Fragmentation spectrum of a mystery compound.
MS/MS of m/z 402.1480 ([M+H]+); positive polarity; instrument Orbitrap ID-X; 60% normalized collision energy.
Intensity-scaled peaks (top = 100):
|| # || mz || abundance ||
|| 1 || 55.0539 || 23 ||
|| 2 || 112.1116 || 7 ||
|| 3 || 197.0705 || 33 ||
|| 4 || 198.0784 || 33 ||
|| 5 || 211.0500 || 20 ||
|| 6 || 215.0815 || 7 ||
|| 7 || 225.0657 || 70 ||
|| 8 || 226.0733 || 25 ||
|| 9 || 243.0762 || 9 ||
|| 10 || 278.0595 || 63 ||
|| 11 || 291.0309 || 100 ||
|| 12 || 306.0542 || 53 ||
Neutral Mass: 401.1409
Fragments: 291.0309 C12H9N3O4S+; 278.0595 C12H12N3O3S+; 225.0657 C13H9N2O2+
Formula: C20H23N3O4S
Rdbe: 11
Groups: lactam; sulfonamide; benzene ring; pyridine
Name: N-cycloheptyl-11-methyl-10-oxo-10,11-dihydropyrido[3,2-b][1,4]benzoxazepine-8-sulfonamide
Smiles: CN1C(=O)c2cc(S(=O)(=O)NC3CCCCCC3)ccc2Oc2cccnc21
